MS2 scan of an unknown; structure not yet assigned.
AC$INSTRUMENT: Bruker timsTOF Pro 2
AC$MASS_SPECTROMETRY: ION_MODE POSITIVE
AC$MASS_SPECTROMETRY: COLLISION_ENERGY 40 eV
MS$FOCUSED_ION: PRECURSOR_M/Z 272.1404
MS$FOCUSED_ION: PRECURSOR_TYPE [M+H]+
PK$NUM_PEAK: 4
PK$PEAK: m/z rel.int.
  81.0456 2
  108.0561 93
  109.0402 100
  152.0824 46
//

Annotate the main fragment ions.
152.0824 C7H10N3O+; 109.0402 C5H5N2O+; 108.0561 C5H6N3+
Neutral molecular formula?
C15H17N3O2
Elucidated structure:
CC1c2ccccc2OCCN1C(=O)c1ccn(C)n1
